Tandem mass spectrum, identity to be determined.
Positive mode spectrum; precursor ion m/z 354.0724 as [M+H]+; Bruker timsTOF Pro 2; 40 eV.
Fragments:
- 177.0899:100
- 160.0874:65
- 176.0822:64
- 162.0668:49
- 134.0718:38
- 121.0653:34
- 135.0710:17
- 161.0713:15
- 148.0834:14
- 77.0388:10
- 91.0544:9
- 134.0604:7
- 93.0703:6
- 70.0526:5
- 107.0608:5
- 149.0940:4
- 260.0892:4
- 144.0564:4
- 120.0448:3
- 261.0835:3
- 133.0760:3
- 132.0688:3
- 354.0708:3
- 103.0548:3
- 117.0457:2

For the [M+H]+ case the neutral comes to 354.0724 - 1.0073 = 353.0651 Da.
Mass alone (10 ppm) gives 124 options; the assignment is C15H13F2N3O3S, error +1.6 ppm, RDBE 10.
What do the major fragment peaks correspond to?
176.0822 C9H10N3O+, loss of C6H4F2O2S
161.0713 C9H9N2O+, loss of C6H5F2NO2S
160.0874 C9H10N3+, loss of C6H4F2O3S
134.0718 C7H8N3+, loss of C8H6F2O3S
77.0388 C6H5+, loss of C9H9F2N3O3S; phenyl
Substructure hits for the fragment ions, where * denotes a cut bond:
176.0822 *Nc1[nH]nc(-c2ccc(C)o2)c1C
161.0713 *c1[nH]nc(-c2ccc(C)o2)c1C
The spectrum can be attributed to 2,5-difluoro-N-[4-methyl-3-(5-methylfuran-2-yl)-1H-pyrazol-5-yl]benzene-1-sulfonamide, C15H13F2N3O3S, Cc1ccc(-c2n[nH]c(NS(=O)(=O)c3cc(F)ccc3F)c2C)o1.
